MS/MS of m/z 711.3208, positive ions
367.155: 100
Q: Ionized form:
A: [2M+Na]+
Q: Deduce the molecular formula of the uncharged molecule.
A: C18H21FN4O2
Q: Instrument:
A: Bruker timsTOF Pro 2
Q: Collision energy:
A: stepped 20/40/60 eV
Q: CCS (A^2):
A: 259.4
